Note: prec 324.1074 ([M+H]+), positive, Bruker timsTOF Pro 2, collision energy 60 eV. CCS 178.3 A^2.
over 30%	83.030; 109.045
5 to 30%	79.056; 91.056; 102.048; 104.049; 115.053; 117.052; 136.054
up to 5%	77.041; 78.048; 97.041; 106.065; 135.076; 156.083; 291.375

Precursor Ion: C16H19FNO3S+
Formula: C16H18FNO3S
Smiles: c1ccc(CS(=O)(=O)NCC(O)Cc2ccccc2)cc1F
